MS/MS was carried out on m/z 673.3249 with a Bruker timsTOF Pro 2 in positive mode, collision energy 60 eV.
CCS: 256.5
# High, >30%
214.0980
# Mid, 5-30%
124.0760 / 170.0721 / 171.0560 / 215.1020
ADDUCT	[2M+H]+
FORMULA	C19H20N4O2
FRAGMENTS	214.0980 C12H12N3O+; 171.0560 C10H7N2O+; 170.0721 C10H8N3+; 124.0760 C7H10NO+
SMILES	Cn1cccc1C1COCCN1C(=O)c1ccn(-c2ccccc2)n1
